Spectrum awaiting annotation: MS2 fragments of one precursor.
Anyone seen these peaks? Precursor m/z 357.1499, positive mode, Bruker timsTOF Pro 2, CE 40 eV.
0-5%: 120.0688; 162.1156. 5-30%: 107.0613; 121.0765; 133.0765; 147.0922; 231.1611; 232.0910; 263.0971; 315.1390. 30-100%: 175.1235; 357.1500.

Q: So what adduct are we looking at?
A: [M+H]+
Q: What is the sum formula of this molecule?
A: C17H20N6OS
Q: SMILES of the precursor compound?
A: CN(CC1CCN(c2ccncc2)CC1)c1nnc(-c2ccon2)s1
Q: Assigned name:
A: N-methyl-5-(1,2-oxazol-3-yl)-N-{[1-(pyridin-4-yl)piperidin-4-yl]methyl}-1,3,4-thiadiazol-2-amine
